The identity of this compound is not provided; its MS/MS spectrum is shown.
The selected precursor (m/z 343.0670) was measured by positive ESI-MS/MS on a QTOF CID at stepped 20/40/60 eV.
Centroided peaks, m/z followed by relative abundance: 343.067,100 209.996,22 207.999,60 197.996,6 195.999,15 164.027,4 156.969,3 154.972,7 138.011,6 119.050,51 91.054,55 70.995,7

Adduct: [M+H]+
Formula: C18H15ClN2OS
Smiles: Cc1ccccc1C(=O)NCc1cnc(-c2ccc(Cl)cc2)s1
Name: N-{[2-(4-chlorophenyl)-1,3-thiazol-5-yl]methyl}-2-methylbenzamide
